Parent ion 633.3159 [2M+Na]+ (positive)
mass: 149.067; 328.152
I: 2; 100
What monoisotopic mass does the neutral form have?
305.1627
Predicted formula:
C17H23NO4
Fragment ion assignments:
328.152 C17H23NNaO4+
Instrument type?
Bruker timsTOF Pro 2
Collision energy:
60 eV
Collision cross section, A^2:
256.3
